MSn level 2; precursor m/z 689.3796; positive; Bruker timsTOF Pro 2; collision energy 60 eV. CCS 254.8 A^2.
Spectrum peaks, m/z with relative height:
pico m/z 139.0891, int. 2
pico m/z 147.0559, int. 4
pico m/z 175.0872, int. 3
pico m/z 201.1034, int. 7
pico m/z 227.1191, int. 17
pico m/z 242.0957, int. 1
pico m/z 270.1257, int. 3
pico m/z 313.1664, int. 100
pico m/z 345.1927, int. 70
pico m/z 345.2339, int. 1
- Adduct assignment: [2M+H]+
- Suggest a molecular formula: C18H24N4O3
- For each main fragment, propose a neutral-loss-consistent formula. 345.1927 C18H25N4O3+; 313.1664 C17H21N4O2+; 227.1191 C14H15N2O+; 201.1034 C12H13N2O+; 147.0559 C8H7N2O+
- Identify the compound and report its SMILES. COCCN1C(=O)NC2CN(CCOc3ccccc3C#N)CCC21
